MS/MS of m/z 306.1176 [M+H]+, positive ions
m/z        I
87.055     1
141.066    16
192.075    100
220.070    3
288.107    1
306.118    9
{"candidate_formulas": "C11H14F3N5O2 (+1.2 ppm), C15H22Cl2FN (-3.3 ppm), C6H15ClF3N9 (+4.0 ppm), C8H21ClFN5O2S (+4.8 ppm); 36 CHNOPSFCl formulas within 10 ppm", "formula": "C11H14F3N5O2", "fragments": "192.075 C7H9F3N3+, 141.066 C6H9N2O2+", "smiles": "CC(Nc1ccn(CC(F)(F)F)n1)C(=O)N1CCNC1=O", "instrument": "Bruker timsTOF Pro 2", "collision_energy": "20 eV", "ccs": "159.2"}
